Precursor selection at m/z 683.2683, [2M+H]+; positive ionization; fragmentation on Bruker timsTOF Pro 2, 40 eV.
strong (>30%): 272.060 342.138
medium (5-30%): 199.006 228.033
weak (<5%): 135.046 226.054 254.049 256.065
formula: C16H23NO5S
fragments: 342.138 C16H24NO5S+, 272.060 C11H14NO5S+, 228.033 C9H10NO4S+
groups: carboxylic acid; sulfonamide; benzene ring
smiles: CCC(C)(C)OC1CN(S(=O)(=O)c2cccc(CC(=O)O)c2)C1
